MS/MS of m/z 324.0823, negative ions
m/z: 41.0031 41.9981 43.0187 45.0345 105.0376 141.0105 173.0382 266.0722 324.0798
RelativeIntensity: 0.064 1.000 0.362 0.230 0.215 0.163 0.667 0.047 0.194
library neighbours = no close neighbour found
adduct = [M-H]-
formula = C14H16FN3O3S
precursor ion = C14H15FN3O3S-
smiles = CCOCCSc1nnc(CNC(=O)c2ccc(F)cc2)o1
instrument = Orbitrap ID-X, MSn scans merged into one pseudo-MS2
collision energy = NCE 15/20/40/60 merged
